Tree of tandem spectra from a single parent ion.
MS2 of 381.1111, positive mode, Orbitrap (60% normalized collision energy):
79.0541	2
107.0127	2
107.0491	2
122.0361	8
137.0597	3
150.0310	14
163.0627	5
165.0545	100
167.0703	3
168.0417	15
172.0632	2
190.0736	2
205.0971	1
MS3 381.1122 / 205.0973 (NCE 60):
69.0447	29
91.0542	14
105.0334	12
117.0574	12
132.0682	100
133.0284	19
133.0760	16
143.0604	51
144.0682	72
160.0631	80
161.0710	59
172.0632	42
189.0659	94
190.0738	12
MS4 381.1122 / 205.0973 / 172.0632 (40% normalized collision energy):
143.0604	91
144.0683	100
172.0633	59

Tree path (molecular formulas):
C17H21N2O6S+, minus C6H8O4S gives C11H13N2O2+, minus CH5O gives C10H8N2O+
Ionized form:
[M+H]+
Suggest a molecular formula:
C17H20N2O6S
State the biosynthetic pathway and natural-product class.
Amino acids and Peptides; β-lactams; Penicillins
Compound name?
methicillin
Structure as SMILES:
COc1cccc(OC)c1C(=O)NC1C(=O)N2C1SC(C)(C)C2C(=O)O
Which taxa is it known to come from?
Tanacetum argenteum
